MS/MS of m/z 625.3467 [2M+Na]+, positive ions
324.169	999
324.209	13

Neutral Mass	301.1790
Formula	C17H23N3O2
Fragments	324.169 C17H23N3NaO2+
Instrument	Bruker timsTOF Pro 2
Collision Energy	stepped 20/40/60 eV
Ccs	288.0
